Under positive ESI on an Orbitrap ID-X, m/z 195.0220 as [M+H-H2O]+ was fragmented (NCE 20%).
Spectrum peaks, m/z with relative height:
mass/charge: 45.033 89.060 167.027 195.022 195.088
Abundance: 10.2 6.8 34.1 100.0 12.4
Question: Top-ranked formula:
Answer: C8H8N2O3S
Question: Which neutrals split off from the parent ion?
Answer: CO (carbon monoxide) to 167.027
Question: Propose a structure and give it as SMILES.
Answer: O=C(O)C1CC(=O)N(c2nccs2)C1
